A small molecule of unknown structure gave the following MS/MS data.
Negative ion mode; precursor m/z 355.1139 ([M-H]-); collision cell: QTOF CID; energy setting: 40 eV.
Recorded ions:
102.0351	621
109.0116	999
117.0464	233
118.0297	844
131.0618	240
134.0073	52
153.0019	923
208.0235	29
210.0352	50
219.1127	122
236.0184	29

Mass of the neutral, [M-H]- basis: 355.1139 + 1.0073 = 356.1212 Da
Note: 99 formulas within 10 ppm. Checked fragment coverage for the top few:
C16H21FN2O4S +1.6 ppm, 94%
C10H25N6O2PS2 -1.8 ppm, 56%
C12H26ClN4O2PS +2.6 ppm, 54%
C12H20N8OS2 +2.9 ppm, 75%
C19H20N2O3S +4.8 ppm, 96%
Taking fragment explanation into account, C19H20N2O3S ranks highest (+4.8 ppm; RDBE 11).
Fragment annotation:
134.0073 C7H4NS-, loss of C12H15NO3
118.0297 C7H4NO-, loss of C12H15NO2S
109.0116 C6H5S-, loss of C13H14N2O3
102.0351 C7H4N-, loss of C12H15NO3S
Bond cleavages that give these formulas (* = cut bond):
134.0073 *Sc1ccccc1C#N
118.0297 *NC(=O)c1ccccc1*
102.0351 *c1ccccc1C#N
These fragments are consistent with 2-[(2-cyanophenyl)sulfanyl]-N-(2-hydroxy-3-methoxy-2-methylpropyl)benzamide, C19H20N2O3S (COCC(C)(O)CNC(=O)c1ccccc1Sc1ccccc1C#N).
